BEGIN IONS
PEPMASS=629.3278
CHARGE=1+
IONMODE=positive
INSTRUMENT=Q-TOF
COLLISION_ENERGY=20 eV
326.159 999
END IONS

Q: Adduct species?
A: [2M+Na]+
Q: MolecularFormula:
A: C15H21N5O2
Q: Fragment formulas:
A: 326.159 C15H21N5NaO2+
